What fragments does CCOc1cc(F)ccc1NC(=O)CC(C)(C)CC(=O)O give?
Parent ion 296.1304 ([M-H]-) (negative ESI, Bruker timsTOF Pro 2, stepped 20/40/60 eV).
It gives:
S > 30 %: 125.0279 126.0358 224.1093 296.1300
M 5–30 %: 97.0656 152.0154 206.0985 250.0881 252.1400 278.1193
W ≤ 5 %: 141.0553 268.0985
CCS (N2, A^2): 167.4
